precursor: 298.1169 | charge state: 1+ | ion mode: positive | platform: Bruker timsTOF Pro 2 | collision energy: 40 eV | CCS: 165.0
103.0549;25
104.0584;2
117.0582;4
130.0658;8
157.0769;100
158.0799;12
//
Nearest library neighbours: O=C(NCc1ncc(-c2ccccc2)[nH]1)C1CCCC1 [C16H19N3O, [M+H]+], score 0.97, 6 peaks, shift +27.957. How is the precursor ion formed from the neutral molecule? [M+H]+. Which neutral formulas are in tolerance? C14H14F3N3O (+2.4 ppm), C11H21ClFN3OS (+6.2 ppm), C9H21ClN5O2P (-8.5 ppm); 33 CHNOPSFCl formulas within 10 ppm. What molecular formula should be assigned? C14H14F3N3O. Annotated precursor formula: C14H15F3N3O+. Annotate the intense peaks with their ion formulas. 117.0582 C5H8FNO+. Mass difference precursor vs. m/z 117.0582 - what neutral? C9H7F2N2. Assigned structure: N(C)(Cc1nc(-c2ccccc2)c[nH]1)C(=O)CC(F)(F)F.
